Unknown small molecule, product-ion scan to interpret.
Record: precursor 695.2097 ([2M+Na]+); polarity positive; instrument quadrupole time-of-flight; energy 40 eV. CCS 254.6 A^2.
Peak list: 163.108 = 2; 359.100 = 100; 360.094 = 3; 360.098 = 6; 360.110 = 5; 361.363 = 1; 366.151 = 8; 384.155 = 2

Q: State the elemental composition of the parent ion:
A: C38H32N4NaO8+
Q: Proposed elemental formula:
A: C19H16N2O4
Q: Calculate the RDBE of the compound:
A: 13
Q: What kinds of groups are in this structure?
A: amide; methoxy; benzene ring; furan
Q: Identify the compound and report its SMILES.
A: COc1ccccc1NC(=O)c1ccccc1NC(=O)c1ccco1
